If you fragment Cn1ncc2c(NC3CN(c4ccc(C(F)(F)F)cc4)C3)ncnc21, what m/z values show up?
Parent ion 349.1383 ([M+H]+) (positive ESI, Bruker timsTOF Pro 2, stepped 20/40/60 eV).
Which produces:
130.065,5%
133.051,34%
145.026,5%
151.077,3%
174.053,11%
174.078,29%
176.093,6%
188.094,78%
200.069,4%
329.132,17%
349.139,100%
CCS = 172.8
